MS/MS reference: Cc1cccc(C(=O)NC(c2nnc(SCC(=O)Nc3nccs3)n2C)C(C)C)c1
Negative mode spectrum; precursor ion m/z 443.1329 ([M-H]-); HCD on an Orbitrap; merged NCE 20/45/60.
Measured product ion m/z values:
41.9980; 90 CNO- | 57.9751; 192 CNS- | 65.0139; 79 C3HN2- | 71.9910; 45 C2H2NS- | 99.0016; 822 C3H3N2S- | 114.0124; 546 | 123.9969; 51 C4H2N3S- | 134.0603; 804 | 168.0592; 1000 | 180.0343; 69 | 197.9792; 83 | 234.0810; 101 C10H12N5S- | 303.1274; 341 C15H19N4OS- | 343.1230; 77 C17H19N4O2S- | 369.1499; 98 | 443.1327; 891 C20H23N6O2S2-
